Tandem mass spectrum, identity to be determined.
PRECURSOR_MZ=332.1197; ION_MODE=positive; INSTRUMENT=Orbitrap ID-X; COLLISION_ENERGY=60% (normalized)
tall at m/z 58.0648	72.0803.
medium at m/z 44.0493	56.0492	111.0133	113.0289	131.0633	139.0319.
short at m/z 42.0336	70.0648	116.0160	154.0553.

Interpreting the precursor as [M+H]+ gives M = 332.1197 - 1.0073, i.e. 331.1124 Da.
Of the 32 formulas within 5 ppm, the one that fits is C12H21N5O2S2 (-3.8 ppm, RDBE 5).
Candidate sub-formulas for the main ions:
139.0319 C6H7N2S+, loss of C6H15N3O2S
131.0633 C5H11N2S+, loss of C7H11N3O2S
113.0289 C5H7NS+, loss of C7H15N4O2S
111.0133 C5H5NS+, loss of C7H17N4O2S
70.0648 C4H8N+, loss of C8H14N4O2S2
58.0648 C3H8N+, loss of C9H14N4O2S2; dimethyliminium
56.0492 C3H6N+, loss of C9H16N4O2S2
44.0493 C2H6N+, loss of C10H16N4O2S2
42.0336 C2H4N+, loss of C10H18N4O2S2
Verdict: Axid Ar, formula C12H21N5O2S2, SMILES CNC(=C[N+](=O)[O-])NCCSCc1csc(CN(C)C)n1.
